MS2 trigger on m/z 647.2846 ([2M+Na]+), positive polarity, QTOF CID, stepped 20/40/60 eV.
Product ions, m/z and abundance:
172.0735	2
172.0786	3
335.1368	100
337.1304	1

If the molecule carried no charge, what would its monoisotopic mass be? 312.1474
Looking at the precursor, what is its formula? C36H40N4NaO6+
Fragment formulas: 335.1368 C18H20N2NaO3+
How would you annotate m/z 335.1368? C18H20N2NaO3+
What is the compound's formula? C18H20N2O3
How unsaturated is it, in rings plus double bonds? 10
Functional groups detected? phenol, alcohol, urea, benzene ring
Putative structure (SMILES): O=C(NCCc1cccc(O)c1)NC1c2ccccc2CC1O
